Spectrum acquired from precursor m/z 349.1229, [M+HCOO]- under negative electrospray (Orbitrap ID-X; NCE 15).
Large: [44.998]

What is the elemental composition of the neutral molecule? C16H20N2O2S. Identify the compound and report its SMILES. COC(CNC(=O)NCc1cccs1)c1ccccc1C.
